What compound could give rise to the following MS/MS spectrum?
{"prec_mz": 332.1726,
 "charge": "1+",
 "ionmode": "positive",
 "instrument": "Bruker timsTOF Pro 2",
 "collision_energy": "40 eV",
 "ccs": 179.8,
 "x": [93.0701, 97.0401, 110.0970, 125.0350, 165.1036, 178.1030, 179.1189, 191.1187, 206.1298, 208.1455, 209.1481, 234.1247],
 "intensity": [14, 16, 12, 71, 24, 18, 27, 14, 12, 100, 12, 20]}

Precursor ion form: [M+H]+. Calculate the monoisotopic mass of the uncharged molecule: 331.1644. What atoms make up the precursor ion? C16H22N5O3+. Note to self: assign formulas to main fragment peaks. 208.1455 C11H18N3O+; 179.1189 C10H15N2O+; 125.0350 C5H5N2O2+. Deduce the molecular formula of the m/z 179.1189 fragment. C10H15N2O+. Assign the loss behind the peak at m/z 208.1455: C5H4N2O2. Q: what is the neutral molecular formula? C16H21N5O3. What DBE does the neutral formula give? 9. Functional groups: amide; pyrrolidine; imidazole. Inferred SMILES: N1(C(=O)c2c[nH]c(=O)n2C)CC2CCCC2(c2nnc(CC)o2)C1.
